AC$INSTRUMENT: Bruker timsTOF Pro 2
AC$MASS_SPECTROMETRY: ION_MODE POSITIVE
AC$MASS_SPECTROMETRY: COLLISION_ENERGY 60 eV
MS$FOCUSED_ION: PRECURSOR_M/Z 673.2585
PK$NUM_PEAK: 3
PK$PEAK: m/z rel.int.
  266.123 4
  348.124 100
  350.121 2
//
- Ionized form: [2M+Na]+
- Which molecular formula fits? C16H23NO4S
- List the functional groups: ester; methoxy; sulfonamide; benzene ring
- Any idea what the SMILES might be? CCC(C)C(NS(=O)(=O)c1ccc2c(c1)CCC2)C(=O)OC
